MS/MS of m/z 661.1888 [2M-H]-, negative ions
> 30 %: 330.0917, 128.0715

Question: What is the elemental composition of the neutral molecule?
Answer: C16H17N3O3S
Question: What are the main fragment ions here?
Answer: 330.0917 C16H16N3O3S-, 128.0715 C6H10NO2-
Question: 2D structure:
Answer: CC1(C(=O)O)CCN(C(=O)Cc2csc(-c3cccnc3)n2)C1
Question: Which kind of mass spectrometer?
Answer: Bruker timsTOF Pro 2
Question: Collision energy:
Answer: 40 eV
Question: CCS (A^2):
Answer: 241.4
